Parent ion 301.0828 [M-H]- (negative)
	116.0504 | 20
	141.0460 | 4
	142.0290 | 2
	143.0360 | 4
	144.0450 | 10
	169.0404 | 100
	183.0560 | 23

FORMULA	C15H14N2O5
PRECURSOR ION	C15H13N2O5-
FRAGMENTS	183.0560 C11H7N2O-, 169.0404 C10H5N2O-, 144.0450 C9H6NO-, 141.0460 C9H5N2-, 116.0504 C8H6N-
SMILES	O=C(O)C1CN(C(=O)c2cc(O)nc3ccccc23)CCO1
INSTRUMENT	Bruker timsTOF Pro 2
COLLISION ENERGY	60 eV
CCS	184.8
